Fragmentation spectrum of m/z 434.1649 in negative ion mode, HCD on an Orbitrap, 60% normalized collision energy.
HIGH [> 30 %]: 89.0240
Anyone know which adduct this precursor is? [M+Cl]-
Which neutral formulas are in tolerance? C22H26FN3O3 (-0.8 ppm), C14H30FN5O5S (+0.8 ppm), C15H23F2N9O2 (+3.1 ppm); 40 CHNOPSFCl formulas within 5 ppm
Molecular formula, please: C22H26FN3O3
What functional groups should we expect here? amide, methoxy, urea, benzene ring, piperidine, aryl fluoride
Please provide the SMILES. COc1cccc(CNC(=O)N2CCC(C(=O)NCc3ccc(F)cc3)CC2)c1
